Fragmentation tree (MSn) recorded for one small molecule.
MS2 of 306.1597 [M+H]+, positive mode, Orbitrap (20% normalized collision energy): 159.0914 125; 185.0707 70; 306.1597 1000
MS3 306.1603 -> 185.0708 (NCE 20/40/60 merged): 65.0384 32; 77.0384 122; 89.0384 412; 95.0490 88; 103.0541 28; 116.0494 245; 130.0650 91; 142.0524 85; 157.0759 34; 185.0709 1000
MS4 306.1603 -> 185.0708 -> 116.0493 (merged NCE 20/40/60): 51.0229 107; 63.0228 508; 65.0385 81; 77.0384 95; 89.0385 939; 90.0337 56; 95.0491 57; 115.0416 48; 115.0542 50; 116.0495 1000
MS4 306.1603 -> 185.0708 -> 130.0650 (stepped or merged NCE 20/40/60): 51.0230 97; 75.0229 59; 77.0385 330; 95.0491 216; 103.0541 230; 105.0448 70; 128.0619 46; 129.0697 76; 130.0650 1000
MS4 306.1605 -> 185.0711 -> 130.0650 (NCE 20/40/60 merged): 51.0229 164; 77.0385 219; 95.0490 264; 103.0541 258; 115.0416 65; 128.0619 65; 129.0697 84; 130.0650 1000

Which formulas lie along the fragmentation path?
C19H20N3O+ -(C8H11N)-> C11H9N2O+ -(C3H3NO)-> C8H6N+
C19H20N3O+ -(C8H11N)-> C11H9N2O+ -(C2HNO)-> C9H8N+
C19H20N3O+ -(C8H11N)-> C11H9N2O+ -(C2HNO)-> C9H8N+
1. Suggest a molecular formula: C19H19N3O
2. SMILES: Cc1ccc(C)c(NC(=O)c2cc(C)nn2-c2ccccc2)c1
